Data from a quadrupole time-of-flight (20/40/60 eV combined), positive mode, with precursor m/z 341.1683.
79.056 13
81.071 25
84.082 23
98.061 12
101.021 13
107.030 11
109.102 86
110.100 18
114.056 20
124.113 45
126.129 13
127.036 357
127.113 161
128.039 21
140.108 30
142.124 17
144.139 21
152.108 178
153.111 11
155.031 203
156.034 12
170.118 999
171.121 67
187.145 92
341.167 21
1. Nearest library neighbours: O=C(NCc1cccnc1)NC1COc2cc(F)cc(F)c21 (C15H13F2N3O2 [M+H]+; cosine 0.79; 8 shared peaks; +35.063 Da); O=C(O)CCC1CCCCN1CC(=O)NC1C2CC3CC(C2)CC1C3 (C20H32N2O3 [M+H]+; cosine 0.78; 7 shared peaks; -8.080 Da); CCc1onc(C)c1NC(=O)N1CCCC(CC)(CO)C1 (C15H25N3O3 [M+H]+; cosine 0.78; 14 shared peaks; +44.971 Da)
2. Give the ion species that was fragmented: [M+H]+
3. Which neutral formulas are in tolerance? C12H20N8O4 (+0.8 ppm), C17H22F2N2O3 (+3.5 ppm), C17H25ClF4 (+8.6 ppm), C15H22ClFN6 (+9.3 ppm), C17H28N2OS2 (-9.6 ppm); 45 CHNOPSFCl formulas within 10 ppm
4. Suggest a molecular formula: C17H22F2N2O3
5. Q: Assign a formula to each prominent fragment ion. 187.145 C9H19N2O2+, 170.118 C9H16NO2+, 155.031 C8H5F2O+, 127.113 C8H15O+, 127.036 C7H5F2+
6. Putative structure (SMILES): O=C(NCCCC1CCCCO1)NC1COc2cc(F)cc(F)c21
